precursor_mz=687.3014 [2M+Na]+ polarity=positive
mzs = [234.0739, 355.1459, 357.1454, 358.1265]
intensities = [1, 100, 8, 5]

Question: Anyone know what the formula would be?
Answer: C18H24N2O2S
Question: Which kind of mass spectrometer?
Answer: Bruker timsTOF Pro 2
Question: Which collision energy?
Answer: 20/40/60 eV combined
Question: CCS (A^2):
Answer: 253.1
